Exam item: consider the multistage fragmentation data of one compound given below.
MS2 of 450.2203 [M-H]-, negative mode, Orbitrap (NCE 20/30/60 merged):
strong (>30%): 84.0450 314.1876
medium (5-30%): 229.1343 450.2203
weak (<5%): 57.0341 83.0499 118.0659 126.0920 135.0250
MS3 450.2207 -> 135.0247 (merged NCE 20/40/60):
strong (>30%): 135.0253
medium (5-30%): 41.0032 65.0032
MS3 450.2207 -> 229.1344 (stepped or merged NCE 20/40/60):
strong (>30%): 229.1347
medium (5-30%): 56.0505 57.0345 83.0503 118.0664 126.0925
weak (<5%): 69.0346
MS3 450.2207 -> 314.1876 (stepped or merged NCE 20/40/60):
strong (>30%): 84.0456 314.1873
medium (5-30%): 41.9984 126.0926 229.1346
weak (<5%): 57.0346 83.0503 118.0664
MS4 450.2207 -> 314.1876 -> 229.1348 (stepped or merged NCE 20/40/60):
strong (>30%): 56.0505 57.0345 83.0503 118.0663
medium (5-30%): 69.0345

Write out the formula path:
C26H29FN3O3- -(C18H25N3O2)-> C8H4FO-
C26H29FN3O3- -(C12H12FNO2)-> C14H17N2O-
C26H29FN3O3- -(C8H5FO)-> C18H24N3O2- -(C4H7NO)-> C14H17N2O-
Question: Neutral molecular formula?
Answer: C26H30FN3O3
Question: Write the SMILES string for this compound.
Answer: Fc1ccc(CC(=O)N2CCCC(C(=O)NC(CN3CCCC3=O)c3ccccc3)C2)cc1
